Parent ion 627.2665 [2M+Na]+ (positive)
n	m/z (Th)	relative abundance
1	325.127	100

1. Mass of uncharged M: 302.1379
2. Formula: C15H18N4O3
3. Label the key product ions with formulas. 325.127 C15H18N4NaO3+
4. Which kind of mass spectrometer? Bruker timsTOF Pro 2
5. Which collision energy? 20 eV
6. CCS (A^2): 246.3
